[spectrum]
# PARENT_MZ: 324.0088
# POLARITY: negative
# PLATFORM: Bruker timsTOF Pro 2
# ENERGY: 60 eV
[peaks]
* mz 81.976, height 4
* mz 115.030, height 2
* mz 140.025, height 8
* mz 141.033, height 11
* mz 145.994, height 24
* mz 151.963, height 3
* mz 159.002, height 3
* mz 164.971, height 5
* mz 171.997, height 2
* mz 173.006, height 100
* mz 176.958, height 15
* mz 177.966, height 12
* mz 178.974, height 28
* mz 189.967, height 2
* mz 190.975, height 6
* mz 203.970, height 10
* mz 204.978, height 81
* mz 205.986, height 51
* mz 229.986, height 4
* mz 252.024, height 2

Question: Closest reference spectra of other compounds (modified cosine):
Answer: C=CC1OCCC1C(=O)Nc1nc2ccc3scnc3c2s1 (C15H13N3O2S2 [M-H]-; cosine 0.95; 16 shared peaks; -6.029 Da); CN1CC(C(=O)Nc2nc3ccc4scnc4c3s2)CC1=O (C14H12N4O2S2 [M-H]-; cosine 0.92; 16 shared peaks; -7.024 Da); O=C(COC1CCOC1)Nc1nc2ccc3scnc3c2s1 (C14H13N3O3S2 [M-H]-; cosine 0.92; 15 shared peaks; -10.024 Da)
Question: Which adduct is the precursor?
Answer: [M-H]-
Question: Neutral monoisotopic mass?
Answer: 325.0155
Question: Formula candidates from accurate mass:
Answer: C13H9F2N3OS2 (+1.7 ppm), C13H9FNO6P (+2.8 ppm), C12H5F2N3O6 (+4.4 ppm); 86 CHNOPSFCl formulas within 10 ppm
Question: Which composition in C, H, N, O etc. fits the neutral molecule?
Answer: C13H9F2N3OS2
Question: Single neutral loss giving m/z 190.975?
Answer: C5H5F2NO
Question: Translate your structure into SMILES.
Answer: O=C(Nc1nc2ccc3scnc3c2s1)C1CC(F)(F)C1
